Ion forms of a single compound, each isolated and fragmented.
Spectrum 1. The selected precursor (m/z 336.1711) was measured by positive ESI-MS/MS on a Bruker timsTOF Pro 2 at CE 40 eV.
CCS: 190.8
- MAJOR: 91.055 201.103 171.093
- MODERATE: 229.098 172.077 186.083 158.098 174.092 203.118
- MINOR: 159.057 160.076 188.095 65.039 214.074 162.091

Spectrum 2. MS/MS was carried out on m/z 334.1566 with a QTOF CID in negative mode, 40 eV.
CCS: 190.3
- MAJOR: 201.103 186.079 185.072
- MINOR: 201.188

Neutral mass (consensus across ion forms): 335.1638 from 336.1711 as [M+H]+, 335.1639 from 334.1566 as [M-H]-
What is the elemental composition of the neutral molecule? C20H21N3O2
Key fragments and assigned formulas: from the [M-H]- precursor, 201.103 C12H13N2O-; 186.079 C11H10N2O-; 185.072 C11H9N2O-
Structure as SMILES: CC(C)c1ccc2nc(CC(=O)NCc3ccccc3)[nH]c(=O)c2c1
